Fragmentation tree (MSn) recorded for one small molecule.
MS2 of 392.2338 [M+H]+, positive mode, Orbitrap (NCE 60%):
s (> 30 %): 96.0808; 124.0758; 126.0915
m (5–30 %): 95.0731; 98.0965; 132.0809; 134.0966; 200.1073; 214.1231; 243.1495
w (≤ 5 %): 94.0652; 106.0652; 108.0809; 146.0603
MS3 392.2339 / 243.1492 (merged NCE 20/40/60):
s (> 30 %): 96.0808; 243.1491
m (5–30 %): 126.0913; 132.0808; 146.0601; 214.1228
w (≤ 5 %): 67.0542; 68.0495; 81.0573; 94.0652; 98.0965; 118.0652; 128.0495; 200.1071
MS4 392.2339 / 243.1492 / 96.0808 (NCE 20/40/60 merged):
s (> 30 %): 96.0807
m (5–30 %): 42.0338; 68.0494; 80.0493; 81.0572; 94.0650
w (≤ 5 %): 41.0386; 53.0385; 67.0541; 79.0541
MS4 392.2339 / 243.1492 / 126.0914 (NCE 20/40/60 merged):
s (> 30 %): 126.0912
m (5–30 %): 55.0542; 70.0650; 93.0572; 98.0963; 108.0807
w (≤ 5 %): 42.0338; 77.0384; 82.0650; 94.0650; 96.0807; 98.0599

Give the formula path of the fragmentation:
C24H30N3O2+, minus C9H11NO gives C15H19N2O+, minus C9H9NO gives C6H10N+
C24H30N3O2+, minus C9H11NO gives C15H19N2O+, minus C8H7N gives C7H12NO+
Q: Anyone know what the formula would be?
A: C24H29N3O2
Q: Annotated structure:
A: Cc1cc(C)cc(NC(=O)CN2CCC(C(=O)N3CCc4ccccc43)CC2)c1
